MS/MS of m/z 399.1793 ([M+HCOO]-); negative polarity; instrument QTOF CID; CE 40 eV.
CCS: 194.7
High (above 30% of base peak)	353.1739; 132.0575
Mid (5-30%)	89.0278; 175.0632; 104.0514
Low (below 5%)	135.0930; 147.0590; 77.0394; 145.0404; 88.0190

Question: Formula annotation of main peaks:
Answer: 353.1739 C18H21N6O2-, 175.0632 C8H7N4O-, 132.0575 C7H6N3-, 104.0514 C7H6N-, 89.0278 C6H3N-
Question: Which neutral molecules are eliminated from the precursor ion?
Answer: CH2O2 (formic acid from the adduct) to 353.1739
Question: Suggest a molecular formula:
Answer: C18H22N6O2
Question: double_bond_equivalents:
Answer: 11
Question: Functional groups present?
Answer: amide; benzene ring; pyrazole
Question: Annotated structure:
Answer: Cn1nccc1C1OCCCC1CNC(=O)c1ccc2nnn(C)c2c1
